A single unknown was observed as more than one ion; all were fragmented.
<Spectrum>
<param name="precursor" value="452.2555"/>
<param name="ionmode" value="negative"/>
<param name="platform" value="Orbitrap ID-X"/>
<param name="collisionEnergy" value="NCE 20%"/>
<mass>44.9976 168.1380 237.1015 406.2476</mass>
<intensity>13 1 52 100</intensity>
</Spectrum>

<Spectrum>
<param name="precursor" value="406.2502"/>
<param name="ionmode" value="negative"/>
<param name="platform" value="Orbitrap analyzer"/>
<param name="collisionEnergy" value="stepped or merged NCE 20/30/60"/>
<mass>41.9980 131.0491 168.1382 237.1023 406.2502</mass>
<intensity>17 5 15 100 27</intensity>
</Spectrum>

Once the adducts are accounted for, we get 407.2573 from 452.2555 as [M+HCOO]-; 407.2575 from 406.2502 as [M-H]-.
{"formula": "C25H33N3O2", "fragments": "from the [M-H]- precursor, 237.1023 C15H13N2O-; 168.1382 C10H18NO-; 41.9980 CNO-", "name": "trans-N-[(2R)-1-oxo-3-phenyl-1-(pyridin-3-ylmethylamino)propan-2-yl]-4-propan-2-ylcyclohexane-1-carboxamide", "smiles": "CC(C)C1CCC(C(=O)NC(Cc2ccccc2)C(=O)NCc2cccnc2)CC1"}
